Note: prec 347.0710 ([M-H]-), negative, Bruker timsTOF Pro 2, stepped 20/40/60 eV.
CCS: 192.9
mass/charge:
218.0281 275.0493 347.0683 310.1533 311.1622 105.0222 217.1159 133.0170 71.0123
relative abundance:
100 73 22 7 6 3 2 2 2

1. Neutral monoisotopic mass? 348.0780
2. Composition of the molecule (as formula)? C16H16N2O5S
3. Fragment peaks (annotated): 275.0493 C13H11N2O3S-, 218.0281 C11H8NO2S-
4. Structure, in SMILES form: CN(CCC(=O)O)C(=O)c1csc(-c2ccc3c(c2)OCCO3)n1
